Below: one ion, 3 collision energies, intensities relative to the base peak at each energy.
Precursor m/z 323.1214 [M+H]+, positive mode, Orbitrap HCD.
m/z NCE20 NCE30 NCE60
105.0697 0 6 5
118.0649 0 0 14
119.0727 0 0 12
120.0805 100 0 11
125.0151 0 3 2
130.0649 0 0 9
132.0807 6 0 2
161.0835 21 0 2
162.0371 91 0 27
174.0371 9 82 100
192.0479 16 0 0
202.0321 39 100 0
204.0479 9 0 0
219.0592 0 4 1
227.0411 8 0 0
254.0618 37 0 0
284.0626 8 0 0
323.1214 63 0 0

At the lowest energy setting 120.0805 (C8H10N+) is the base peak; at the highest, 174.0371 (C10H8NS+) is.
- Major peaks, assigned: 202.0321 C11H8NOS+, 192.0479 C10H10NOS+, 174.0371 C10H8NS+, 162.0371 C9H8NS+, 161.0835 C10H11NO+, 120.0805 C8H10N+, 119.0727 C8H9N+, 118.0649 C8H8N+
- What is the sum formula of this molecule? C19H18N2OS
- Annotated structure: Cn1cc(SCC(=O)N2CCc3ccccc32)c2ccccc21
